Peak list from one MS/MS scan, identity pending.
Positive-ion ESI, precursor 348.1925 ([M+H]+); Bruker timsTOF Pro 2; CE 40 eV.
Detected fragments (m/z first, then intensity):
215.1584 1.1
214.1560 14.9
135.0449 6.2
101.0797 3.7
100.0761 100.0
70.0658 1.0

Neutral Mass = 347.1845
Precursor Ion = C18H26N3O4+
Fragments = 214.1560 C10H20N3O2+, 135.0449 C8H7O2+, 100.0761 C5H10NO+
Diagnostic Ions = 100.0761 = methylene-morpholinium
Formula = C18H25N3O4
Rdbe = 8
Groups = amide; phenol; tertiary amine; benzene ring; piperazine; morpholine
Smiles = Cc1ccc(O)c(C(=O)N2CCN(C(=O)CN3CCOCC3)CC2)c1
